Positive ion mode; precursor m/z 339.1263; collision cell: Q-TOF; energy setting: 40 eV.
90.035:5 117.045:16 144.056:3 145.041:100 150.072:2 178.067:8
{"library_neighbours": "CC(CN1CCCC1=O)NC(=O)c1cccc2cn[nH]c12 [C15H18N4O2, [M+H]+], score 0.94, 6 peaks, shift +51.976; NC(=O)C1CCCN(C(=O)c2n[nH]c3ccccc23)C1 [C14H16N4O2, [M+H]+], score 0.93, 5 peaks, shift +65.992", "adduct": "[M+H]+", "formula": "C18H15FN4O2", "fragments": "178.067 C10H9FNO+; 144.056 C8H6N3+", "smiles": "O=C(NC1CCN(c2ccccc2F)C1=O)c1cccc2cn[nH]c12"}
